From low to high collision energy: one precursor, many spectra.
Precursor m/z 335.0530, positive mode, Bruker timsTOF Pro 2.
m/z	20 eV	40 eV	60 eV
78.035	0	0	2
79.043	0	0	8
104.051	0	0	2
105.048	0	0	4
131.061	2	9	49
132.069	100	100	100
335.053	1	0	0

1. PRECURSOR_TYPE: [M+H]+
2. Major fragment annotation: 132.069 C8H8N2+, 131.061 C8H7N2+
3. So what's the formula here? C15H14N2O3S2
4. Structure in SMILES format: CS(=O)(=O)c1ccc(S(=O)Cc2cn3ccccc3n2)cc1
5. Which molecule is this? 2-[(4-methanesulfonylbenzenesulfinyl)methyl]imidazo[1,2-a]pyridine
